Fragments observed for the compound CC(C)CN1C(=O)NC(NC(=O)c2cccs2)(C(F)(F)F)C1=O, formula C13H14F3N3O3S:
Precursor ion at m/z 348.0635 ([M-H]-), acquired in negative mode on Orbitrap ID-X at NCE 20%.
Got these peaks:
m/z & abundance \\
41.9980 & 0.06 \\
126.0013 & 0.16 \\
185.9822 & 0.06 \\
205.9884 & 0.30 \\
305.0570 & 1.00 \\
348.0625 & 0.26 \\
